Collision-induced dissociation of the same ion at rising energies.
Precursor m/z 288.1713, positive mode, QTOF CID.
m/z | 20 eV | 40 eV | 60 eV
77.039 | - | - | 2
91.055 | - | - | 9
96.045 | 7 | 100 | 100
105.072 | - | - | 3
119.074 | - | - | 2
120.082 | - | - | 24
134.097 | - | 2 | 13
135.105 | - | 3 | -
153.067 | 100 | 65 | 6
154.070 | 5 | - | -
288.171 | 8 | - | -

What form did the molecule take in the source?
[M+H]+
MS2 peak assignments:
153.067 C7H9N2O2+, 134.097 C9H12N+, 120.082 C8H10N+
What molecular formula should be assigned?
C16H21N3O2
Chemical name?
5-{[(2,4-dimethylphenyl)(methyl)amino]methyl}-1,3-dimethyl-1,2,3,4-tetrahydropyrimidine-2,4-dione
Please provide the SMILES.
Cc1ccc(N(C)Cc2cn(C)c(=O)n(C)c2=O)c(C)c1
